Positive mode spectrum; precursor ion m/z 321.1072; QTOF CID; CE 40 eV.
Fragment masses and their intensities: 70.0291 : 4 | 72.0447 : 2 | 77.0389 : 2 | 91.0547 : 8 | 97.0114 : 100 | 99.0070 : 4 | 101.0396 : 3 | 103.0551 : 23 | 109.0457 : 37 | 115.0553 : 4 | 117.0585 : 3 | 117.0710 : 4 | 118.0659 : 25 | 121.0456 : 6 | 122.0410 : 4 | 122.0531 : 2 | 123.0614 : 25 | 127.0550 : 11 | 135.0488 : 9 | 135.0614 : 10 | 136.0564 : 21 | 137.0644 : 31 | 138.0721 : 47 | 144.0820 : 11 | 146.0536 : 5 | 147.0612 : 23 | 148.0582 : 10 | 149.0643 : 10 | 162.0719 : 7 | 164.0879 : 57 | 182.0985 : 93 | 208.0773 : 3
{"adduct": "[M+H]+", "formula": "C16H17FN2O2S", "smiles": "c1(C2CN(C(=O)NCc3ccsc3)CCO2)ccccc1F"}
